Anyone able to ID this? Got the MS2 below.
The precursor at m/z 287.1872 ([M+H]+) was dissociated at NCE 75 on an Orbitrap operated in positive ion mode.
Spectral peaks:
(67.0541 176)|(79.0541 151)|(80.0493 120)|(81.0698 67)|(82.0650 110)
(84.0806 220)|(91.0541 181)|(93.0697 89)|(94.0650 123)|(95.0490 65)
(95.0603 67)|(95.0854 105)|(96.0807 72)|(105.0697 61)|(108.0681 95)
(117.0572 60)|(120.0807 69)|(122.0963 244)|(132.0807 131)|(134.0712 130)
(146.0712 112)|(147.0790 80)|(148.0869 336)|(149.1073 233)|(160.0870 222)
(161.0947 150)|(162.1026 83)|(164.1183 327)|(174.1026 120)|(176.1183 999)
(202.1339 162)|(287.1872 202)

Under [M+H]+, neutral M equals 287.1872 - 1.0073 = 286.1799 Da.
Even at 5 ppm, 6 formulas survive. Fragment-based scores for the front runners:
C8H24ClFN8 +1.0 ppm, 13%
C16H22N4O +2.0 ppm, 100%
C13H23FN4O2 -2.0 ppm, 51%
C14H27N2O2P -3.8 ppm, 44%
C15H27ClN2O -4.4 ppm, 33%
The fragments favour C16H22N4O (+2.0 ppm; RDBE 8).
Top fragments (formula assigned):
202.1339 C12H16N3+, loss of C4H7NO
176.1183 C10H14N3+, loss of C6H9NO
164.1183 C9H14N3+, loss of C7H9NO
160.0870 C9H10N3+, loss of C7H13NO
149.1073 C9H13N2+, loss of C7H10N2O
148.0869 C8H10N3+, loss of C8H13NO
91.0541 C7H7+, loss of C9H16N4O
84.0806 C5H10N+, loss of C11H13N3O
67.0541 C5H7+, loss of C11H16N4O
Hence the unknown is O=C1CC2(CCN(c3ncnc4c3CCCCC4)C2)CN1, corresponding to C16H22N4O.
